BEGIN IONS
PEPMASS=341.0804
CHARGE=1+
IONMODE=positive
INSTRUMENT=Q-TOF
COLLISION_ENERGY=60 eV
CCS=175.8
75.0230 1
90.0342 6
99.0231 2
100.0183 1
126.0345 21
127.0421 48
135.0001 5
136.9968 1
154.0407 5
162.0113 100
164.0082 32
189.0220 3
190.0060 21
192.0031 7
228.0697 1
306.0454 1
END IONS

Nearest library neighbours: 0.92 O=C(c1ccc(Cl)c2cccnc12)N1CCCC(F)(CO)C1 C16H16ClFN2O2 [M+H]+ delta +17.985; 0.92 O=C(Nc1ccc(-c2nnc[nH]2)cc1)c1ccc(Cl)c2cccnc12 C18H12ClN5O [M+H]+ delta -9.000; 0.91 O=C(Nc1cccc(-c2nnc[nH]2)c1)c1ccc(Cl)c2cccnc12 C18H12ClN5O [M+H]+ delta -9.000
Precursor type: [M+H]+
exact_mass_neutral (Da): 340.0727
Which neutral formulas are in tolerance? C17H13ClN4O2 (+1.2 ppm), C23H8N4 (-5.2 ppm), C16H14F2O6 (-8.0 ppm); 115 CHNOPSFCl formulas within 10 ppm
Neutral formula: C17H13ClN4O2
Candidate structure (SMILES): NC(=O)Nc1cccc(NC(=O)c2cc(Cl)cc3cccnc23)c1
